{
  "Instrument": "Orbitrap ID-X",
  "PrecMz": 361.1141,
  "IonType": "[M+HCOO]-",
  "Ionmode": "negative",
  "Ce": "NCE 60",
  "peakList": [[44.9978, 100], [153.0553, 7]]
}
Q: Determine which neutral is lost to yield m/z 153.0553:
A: C7H12O7
Q: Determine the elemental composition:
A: C14H20O8
Q: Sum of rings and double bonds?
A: 5
Q: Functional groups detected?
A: alcohol, methoxy, glycoside, benzene ring
Q: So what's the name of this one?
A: vanilloloside
Q: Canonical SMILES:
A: COc1cc(CO)ccc1OC1OC(CO)C(O)C(O)C1O
